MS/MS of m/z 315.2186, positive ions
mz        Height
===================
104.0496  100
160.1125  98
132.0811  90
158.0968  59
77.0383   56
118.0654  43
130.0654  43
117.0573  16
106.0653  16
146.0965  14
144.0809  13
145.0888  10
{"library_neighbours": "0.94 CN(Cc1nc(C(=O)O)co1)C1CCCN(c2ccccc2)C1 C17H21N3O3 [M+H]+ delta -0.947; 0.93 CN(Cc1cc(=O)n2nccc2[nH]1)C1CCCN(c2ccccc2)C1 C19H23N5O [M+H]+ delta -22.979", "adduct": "[M+H]+", "formula": "C18H26N4O", "precursor_ion": "C18H27N4O+", "fragments": "160.1125 C11H14N+; 158.0968 C11H12N+; 132.0811 C9H10N+; 104.0496 C7H6N+; 77.0383 C6H5+", "smiles": "CC(C)c1nnc(CN(C)C2CCCN(c3ccccc3)C2)o1", "instrument": "Bruker timsTOF Pro 2", "collision_energy": "60 eV", "ccs": "175.2"}
